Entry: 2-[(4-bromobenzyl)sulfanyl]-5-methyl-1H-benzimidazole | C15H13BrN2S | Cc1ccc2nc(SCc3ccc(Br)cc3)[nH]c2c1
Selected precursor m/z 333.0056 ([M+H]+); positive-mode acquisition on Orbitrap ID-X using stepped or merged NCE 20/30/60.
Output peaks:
mz: 168.9647 333.0053 90.0461 253.0796 89.0384
Relative intensity: 1000 245 110 54 27
annotation: [C7H6Br+] [C15H14BrN2S+] [C7H6+] [C15H13N2S+] [C7H5+]
